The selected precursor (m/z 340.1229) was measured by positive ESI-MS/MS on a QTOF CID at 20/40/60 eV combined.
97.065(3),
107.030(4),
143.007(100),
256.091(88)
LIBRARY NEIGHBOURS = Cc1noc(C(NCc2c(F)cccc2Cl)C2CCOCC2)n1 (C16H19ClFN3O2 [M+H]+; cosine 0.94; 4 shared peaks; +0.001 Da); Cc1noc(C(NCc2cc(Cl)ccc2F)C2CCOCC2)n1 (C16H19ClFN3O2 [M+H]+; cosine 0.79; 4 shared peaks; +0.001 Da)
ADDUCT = [M+H]+
FORMULA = C16H19ClFN3O2
GROUPS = secondary amine, benzene ring, aryl fluoride, aryl chloride
SMILES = Cc1noc(C(NCc2ccc(F)c(Cl)c2)C2CCOCC2)n1
NAME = [(3-chloro-4-fluorophenyl)methyl][(3-methyl-1,2,4-oxadiazol-5-yl)(oxan-4-yl)methyl]amine
